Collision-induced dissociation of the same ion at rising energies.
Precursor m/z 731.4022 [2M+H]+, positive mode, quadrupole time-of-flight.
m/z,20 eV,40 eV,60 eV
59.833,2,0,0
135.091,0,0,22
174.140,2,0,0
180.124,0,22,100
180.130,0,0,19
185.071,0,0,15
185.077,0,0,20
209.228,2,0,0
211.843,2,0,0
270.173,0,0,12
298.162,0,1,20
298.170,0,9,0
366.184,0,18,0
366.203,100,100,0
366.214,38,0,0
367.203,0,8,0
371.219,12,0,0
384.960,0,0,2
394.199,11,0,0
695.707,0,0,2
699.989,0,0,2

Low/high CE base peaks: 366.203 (C19H24N7O+) / 180.124 (C8H14N5+).
Formula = C19H23N7O
Name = 2-methyl-5-(1-{4-[(1H-pyrazol-1-yl)methyl]benzoyl}piperidin-4-yl)-2,3-dihydro-1H-1,2,4-triazol-3-imine
Smiles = Cn1[nH]c(C2CCN(C(=O)c3ccc(Cn4cccn4)cc3)CC2)nc1=N
